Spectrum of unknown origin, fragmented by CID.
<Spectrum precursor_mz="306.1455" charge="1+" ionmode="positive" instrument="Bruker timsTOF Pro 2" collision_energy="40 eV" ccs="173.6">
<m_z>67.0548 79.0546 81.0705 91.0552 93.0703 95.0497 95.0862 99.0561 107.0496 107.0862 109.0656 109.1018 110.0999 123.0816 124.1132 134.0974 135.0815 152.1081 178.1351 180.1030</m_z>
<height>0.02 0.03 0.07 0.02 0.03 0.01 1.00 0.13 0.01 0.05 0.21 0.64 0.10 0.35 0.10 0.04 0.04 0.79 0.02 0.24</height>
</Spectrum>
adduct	[M+H]+
formula	C15H19N3O4
smiles	Cc1cc(NC(=O)CN2C(=O)CC3(CCCCC3)C2=O)no1
name	2-{1,3-dioxo-2-azaspiro[4.5]decan-2-yl}-N-(5-methyl-1,2-oxazol-3-yl)acetamide
